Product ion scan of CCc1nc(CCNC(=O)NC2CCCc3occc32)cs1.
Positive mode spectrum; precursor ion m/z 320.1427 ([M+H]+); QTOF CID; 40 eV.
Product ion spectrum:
low abundance: [77.0398 [C6H5+]]
less abundant: [91.0555 [C7H7+], 93.0709 [C7H9+], 103.0555 [C8H7+], 128.0537 [C6H10NS+], 157.0803 [C7H13N2S+], 183.0597 [C8H11N2OS+]]
abundant: [121.0657 [C8H9O+], 140.0538 [C7H10NS+]]
Collision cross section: 177.5
